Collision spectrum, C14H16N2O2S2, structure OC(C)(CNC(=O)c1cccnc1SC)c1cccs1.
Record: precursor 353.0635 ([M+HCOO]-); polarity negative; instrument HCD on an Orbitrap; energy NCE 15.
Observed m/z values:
strong (>30%): 223.054 307.057 [C14H15N2O2S2-]
medium (5-30%): 44.998
weak (<5%): 175.050
